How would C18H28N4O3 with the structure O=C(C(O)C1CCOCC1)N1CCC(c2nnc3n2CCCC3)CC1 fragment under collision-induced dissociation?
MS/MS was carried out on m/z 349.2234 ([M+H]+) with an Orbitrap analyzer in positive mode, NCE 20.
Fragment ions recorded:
Peak m/z,rel. int.,ion
207.1606,21,C11H19N4+
331.2130,3,C18H27N4O2+
349.2234,100,C18H29N4O3+
